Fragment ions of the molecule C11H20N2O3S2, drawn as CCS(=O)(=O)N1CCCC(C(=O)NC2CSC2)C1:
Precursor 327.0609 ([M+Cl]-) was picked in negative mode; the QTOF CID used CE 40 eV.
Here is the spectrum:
69.9857 ... 2
96.0469 ... 16
153.1034 ... 100
170.0855 ... 14
199.0892 ... 19
245.0965 ... 11
Collision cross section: 171.6
